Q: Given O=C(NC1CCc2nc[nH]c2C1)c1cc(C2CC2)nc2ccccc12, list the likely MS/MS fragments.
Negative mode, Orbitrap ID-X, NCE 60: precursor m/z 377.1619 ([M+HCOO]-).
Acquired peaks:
STRONG (above 30% of base peak): m/z 168.0813	44.9978	41.9981
MEDIUM (5-30%): m/z 162.0668	81.0453
